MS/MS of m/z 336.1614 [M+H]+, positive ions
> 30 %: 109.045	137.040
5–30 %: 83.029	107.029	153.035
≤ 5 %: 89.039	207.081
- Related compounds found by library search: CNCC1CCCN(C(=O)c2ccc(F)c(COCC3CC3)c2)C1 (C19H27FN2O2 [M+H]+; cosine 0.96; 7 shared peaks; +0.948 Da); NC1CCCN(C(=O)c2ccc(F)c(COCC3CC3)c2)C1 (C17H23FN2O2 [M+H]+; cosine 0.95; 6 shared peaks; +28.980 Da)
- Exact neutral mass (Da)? 335.1533
- Top-ranked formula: C18H22FNO4
- What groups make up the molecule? carboxylic acid, amide, benzene ring, piperidine, aryl fluoride
- What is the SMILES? O=C(O)C1CCCN(C(=O)c2ccc(F)c(COCC3CC3)c2)C1
- Which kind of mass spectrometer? Bruker timsTOF Pro 2
- Collision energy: 60 eV
- Collision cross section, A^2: 181.3
